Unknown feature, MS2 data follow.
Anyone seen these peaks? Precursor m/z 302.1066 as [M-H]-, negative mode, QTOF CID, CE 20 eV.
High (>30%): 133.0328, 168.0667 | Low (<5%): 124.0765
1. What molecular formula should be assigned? C13H21NO5S
2. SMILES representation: O=C(O)C1CCCN1C(=O)CCS(=O)(=O)C1CCCC1
